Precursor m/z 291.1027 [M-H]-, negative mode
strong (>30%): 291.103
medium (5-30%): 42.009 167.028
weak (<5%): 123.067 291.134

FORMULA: C12H16N6OS
PRECURSOR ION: C12H15N6OS-
FRAGMENTS: 167.028 C7H7N2OS-
SMILES: CC(C)C(NC(=O)c1csc(C2CC2)n1)c1nn[nH]n1
INSTRUMENT: Orbitrap ID-X
COLLISION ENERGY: 20% (normalized)
